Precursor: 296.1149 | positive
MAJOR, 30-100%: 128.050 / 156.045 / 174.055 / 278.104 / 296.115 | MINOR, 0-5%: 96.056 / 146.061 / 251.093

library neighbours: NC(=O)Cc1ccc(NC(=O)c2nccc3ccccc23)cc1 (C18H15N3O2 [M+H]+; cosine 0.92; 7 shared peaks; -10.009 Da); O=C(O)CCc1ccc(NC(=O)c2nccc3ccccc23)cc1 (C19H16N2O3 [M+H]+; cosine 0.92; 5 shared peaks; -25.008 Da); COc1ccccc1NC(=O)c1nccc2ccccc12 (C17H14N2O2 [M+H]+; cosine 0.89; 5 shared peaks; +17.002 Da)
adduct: [M+H]+
formula: C15H13N5O2
fragments: 278.104 C15H12N5O+, 251.093 C14H11N4O+, 156.045 C10H6NO+, 128.050 C9H6N+
groups: amide; benzene ring; pyridine; pyrazole
smiles: NC(=O)Cn1ccc(NC(=O)c2nccc3ccccc23)n1
instrument: Bruker timsTOF Pro 2
collision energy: 20 eV
ccs: 169.8
